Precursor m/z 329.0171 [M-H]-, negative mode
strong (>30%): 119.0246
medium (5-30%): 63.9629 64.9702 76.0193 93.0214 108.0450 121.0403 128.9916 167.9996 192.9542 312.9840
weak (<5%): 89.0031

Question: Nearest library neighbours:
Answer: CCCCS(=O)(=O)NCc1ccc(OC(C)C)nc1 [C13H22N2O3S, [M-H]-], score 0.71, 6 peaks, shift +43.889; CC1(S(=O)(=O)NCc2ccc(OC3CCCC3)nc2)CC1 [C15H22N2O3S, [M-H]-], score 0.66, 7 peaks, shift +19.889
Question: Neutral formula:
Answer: C13H12ClFN2O3S
Question: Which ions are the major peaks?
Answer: 119.0246 C6H3N2O-; 76.0193 C5H2N-; 63.9629 O2S-
Question: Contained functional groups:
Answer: methoxy; sulfonamide; benzene ring; pyridine; aryl fluoride; aryl chloride
Question: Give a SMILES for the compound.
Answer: COc1ccc(CNS(=O)(=O)c2ccc(F)cc2Cl)cn1
Question: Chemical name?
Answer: 2-chloro-4-fluoro-N-[(6-methoxypyridin-3-yl)methyl]benzene-1-sulfonamide
Question: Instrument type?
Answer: Bruker timsTOF Pro 2
Question: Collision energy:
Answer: 60 eV
Question: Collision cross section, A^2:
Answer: 169.6
